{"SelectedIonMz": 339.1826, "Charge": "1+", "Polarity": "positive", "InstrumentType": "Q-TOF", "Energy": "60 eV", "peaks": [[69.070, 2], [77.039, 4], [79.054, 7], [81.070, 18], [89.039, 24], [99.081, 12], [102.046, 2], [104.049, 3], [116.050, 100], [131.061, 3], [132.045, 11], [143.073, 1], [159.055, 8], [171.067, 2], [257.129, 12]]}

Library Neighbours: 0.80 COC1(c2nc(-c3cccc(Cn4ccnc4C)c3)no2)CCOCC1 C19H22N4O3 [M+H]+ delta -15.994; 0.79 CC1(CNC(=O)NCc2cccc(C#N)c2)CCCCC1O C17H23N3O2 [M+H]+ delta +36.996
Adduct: [M+H]+
Candidate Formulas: C19H22N4O2 (+3.1 ppm), C11H23F5N4O2 (+3.6 ppm), C12H27FN6S2 (+9.0 ppm); 36 CHNOPSFCl formulas within 10 ppm
Formula: C19H22N4O2
Diagnostic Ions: 77.039 = phenyl
Groups: benzene ring, imidazole
Smiles: Cc1nccn1Cc1cccc(-c2noc(C3CC(C)CCO3)n2)c1
